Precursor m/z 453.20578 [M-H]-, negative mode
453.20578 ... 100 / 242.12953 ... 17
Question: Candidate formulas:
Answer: C12H32F2N8O6S (-0.7 ppm), C18H36ClF4N2O2P (-1.9 ppm), C30H30O4 (-3.0 ppm); 84 CHNOPSFCl formulas within 5 ppm
Question: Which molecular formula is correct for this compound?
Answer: C30H30O4
Question: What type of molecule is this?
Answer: Biphenyls and derivatives
Question: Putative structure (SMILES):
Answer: Cc1c(OCc2cccc(-c3ccc(C(=O)O)cc3)c2)cc2c(c1C)C(=O)C(C1CCCC1)C2
Question: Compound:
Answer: Biphenylindanone A
Question: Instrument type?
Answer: Orbitrap ID-X
Question: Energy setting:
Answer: 20% (normalized)
